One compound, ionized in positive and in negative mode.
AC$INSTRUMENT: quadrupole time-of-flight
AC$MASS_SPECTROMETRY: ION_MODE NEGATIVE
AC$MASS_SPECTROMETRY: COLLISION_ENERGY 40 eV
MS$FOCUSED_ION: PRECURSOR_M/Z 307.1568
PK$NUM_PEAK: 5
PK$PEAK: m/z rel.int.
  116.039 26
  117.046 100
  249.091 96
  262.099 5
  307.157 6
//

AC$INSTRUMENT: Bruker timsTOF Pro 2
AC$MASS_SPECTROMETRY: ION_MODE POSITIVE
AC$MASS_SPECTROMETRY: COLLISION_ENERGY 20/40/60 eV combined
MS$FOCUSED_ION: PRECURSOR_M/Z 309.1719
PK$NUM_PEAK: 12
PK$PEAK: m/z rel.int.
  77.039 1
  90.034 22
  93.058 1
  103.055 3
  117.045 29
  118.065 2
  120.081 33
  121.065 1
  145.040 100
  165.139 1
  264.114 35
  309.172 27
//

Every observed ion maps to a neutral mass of 308.1641 from 307.1568 as [M-H]-, 308.1646 from 309.1719 as [M+H]+.
{"formula": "C18H20N4O", "fragments": "from the [M-H]- precursor, 262.099 C16H12N3O-, 249.091 C15H11N3O-, 117.046 C7H5N2-, 116.039 C7H4N2-", "name": "N-{4-[2-(dimethylamino)ethyl]phenyl}-1H-indazole-7-carboxamide", "smiles": "CN(C)CCc1ccc(NC(=O)c2cccc3cn[nH]c23)cc1"}
